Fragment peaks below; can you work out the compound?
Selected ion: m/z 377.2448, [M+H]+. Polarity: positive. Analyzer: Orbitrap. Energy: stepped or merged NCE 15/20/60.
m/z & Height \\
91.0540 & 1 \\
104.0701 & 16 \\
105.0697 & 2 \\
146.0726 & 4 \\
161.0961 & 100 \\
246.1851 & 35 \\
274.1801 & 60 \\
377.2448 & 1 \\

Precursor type [M+H]+; M(neutral) = 377.2448 - 1.0073 = 376.2375 Da.
How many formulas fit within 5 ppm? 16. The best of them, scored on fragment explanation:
C19H29FN6O -3.1 ppm, 65%
C21H32N2O4 +3.5 ppm, 93%
C11H30F2N8O4 +4.6 ppm, 28%
C21H33ClN4 -4.9 ppm, 17%
Looks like C21H32N2O4 is the answer: fragments fit, +3.5 ppm, RDBE 7.
Proposed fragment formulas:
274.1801 C17H24NO2+, loss of C4H9NO2
246.1851 C16H24NO+, loss of C5H9NO3
161.0961 C11H13O+, loss of C10H20N2O3
146.0726 C10H10O+, loss of C11H23N2O3
104.0701 C4H10NO2+, loss of C17H23NO2
Bond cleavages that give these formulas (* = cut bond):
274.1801 *C(=O)C(CC(C)C)NC(=O)c1ccc(C(C)(C)C)cc1
246.1851 *C(CC(C)C)NC(=O)c1ccc(C(C)(C)C)cc1
161.0961 *C(=O)c1ccc(C(C)(C)C)cc1
104.0701 *NCCC(=O)OC
Pretty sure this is COC(=O)CCNC(=O)C(CC(C)C)NC(=O)c1ccc(C(C)(C)C)cc1 - formula checks out as C21H32N2O4.
